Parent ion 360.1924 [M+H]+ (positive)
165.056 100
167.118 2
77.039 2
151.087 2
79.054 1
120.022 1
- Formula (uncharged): C19H25N3O4
- Compound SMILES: CCn1nccc1C1OCCC1CNCc1cc(OC)c2c(c1)OCO2
- Can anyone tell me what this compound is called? {[(2R,3S)-2-(1-ethyl-1H-pyrazol-5-yl)oxolan-3-yl]methyl}[(7-methoxy-1,3-dioxaindan-5-yl)methyl]amine
- Which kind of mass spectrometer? Bruker timsTOF Pro 2
- Which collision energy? 40 eV
- Collision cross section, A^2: 186.3
